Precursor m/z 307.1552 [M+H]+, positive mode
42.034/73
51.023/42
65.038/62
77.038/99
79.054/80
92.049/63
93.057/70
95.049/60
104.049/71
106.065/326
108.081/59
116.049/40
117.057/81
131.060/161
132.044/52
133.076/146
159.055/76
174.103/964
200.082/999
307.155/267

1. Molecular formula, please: C18H18N4O
2. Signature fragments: 77.038 = phenyl
3. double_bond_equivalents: 12
4. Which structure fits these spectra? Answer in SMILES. Cc1ccc(NC(=O)Nc2cc(C)nn2-c2ccccc2)cc1
5. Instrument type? Orbitrap ID-X, MSn scans merged into one pseudo-MS2
6. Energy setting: merged NCE 20/30/40/60
